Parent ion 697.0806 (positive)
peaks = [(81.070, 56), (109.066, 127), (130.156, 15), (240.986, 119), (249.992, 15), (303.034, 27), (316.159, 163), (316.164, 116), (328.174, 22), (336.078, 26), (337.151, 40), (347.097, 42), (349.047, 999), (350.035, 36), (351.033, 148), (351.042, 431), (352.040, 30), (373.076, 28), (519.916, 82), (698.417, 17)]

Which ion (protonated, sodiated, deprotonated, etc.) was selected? [2M+H]+. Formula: C13H17ClN2O3S2. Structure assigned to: N-[2-(5-chlorothiophene-2-sulfonamido)ethyl]-[1,1'-bi(cyclopropane)]-2-carboxamide. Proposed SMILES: C1CC1C1CC1C(=O)NCCNS(=O)(=O)c1ccc(Cl)s1. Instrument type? Bruker timsTOF Pro 2. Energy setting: 20/40/60 eV combined. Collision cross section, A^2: 243.8.
